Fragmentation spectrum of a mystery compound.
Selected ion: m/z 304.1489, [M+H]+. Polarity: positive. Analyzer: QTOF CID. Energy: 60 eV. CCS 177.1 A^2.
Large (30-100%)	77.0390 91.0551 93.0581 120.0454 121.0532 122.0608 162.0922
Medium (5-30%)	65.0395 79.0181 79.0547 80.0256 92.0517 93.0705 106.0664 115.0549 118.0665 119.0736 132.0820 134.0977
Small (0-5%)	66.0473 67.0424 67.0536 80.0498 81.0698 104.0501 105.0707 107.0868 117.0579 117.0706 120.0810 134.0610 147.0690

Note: [M+H]+ assumed; M = 304.1489 - 1.0073 = 303.1416 Da.
Accurate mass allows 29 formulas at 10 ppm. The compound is C16H21N3OS (+3.6 ppm, 8 rings plus double bonds).
Main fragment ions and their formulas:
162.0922 C10H12NO+, loss of C6H10N2S
121.0532 C7H7NO+, loss of C9H15N2S
120.0454 C7H6NO+, loss of C9H16N2S
91.0551 C7H7+, loss of C9H15N3OS
77.0390 C6H5+, loss of C10H17N3OS
Rough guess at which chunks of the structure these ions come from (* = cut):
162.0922 *C(=O)c1cc(C)n(C2CC2)c1C
121.0532 *C(=O)c1cc(C)n(*)c1C
120.0454 *C(=O)c1cc(C)n(*)c1C
This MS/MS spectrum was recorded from c1(C)cc(C(=O)Nc2nc(CC)c(C)s2)c(C)n1C1CC1, which has the formula C16H21N3OS.
